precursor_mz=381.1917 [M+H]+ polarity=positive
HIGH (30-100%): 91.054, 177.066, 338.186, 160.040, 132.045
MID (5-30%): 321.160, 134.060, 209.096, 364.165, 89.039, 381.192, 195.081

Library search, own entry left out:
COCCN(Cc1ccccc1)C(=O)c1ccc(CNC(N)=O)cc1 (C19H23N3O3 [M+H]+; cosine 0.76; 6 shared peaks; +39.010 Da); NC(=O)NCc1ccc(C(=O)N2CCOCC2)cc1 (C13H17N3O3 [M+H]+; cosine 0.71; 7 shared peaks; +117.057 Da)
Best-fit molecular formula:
C21H24N4O3
Main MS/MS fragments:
338.186 C20H24N3O2+; 177.066 C9H9N2O2+; 160.040 C9H6NO2+; 132.045 C8H6NO+; 91.054 C7H7+
Compound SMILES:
NC(=O)NCc1ccc(C(=O)NCC2CC(=O)N(Cc3ccccc3)C2)cc1
Instrument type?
Orbitrap ID-X, MSn scans merged into one pseudo-MS2
Which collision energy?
merged NCE 15/20/40/60
